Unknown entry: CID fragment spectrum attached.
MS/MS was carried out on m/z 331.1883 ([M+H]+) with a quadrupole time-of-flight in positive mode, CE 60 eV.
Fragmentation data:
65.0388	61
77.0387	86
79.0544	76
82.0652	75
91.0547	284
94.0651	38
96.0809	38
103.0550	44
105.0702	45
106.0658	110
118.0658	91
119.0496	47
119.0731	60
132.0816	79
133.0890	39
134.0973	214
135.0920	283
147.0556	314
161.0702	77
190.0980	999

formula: C16H22N6O2
smiles: NC(=O)c1cc(C2CCCN(Cc3nnc(C4CCC4)o3)C2)n[nH]1
